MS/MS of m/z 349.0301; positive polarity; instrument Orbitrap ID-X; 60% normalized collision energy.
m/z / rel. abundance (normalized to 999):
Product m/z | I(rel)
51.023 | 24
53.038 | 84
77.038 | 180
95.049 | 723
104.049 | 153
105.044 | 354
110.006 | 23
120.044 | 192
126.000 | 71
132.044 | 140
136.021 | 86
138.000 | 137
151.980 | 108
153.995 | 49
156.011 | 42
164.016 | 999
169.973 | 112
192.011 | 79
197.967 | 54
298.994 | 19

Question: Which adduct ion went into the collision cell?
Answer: [M+H]+
Question: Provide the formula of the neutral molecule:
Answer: C15H12N2O4S2
Question: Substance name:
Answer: methyl 3-{[(1,3-benzoxazol-2-ylsulfanyl)acetyl]amino}-2-thiophenecarboxylate
Question: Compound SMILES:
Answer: COC(=O)c1sccc1NC(=O)CSc1nc2ccccc2o1
